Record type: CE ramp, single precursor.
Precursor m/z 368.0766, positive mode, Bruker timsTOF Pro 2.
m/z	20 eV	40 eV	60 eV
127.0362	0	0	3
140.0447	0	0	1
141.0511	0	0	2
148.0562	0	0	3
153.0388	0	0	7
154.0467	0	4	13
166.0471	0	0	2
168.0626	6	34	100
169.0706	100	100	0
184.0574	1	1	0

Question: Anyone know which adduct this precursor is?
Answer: [M+H]+
Question: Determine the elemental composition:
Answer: C17H15F2NO4S
Question: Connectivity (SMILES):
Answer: Cc1ccc(S(=O)(=O)N2CCCc3c(F)cc(F)cc32)cc1C(=O)O
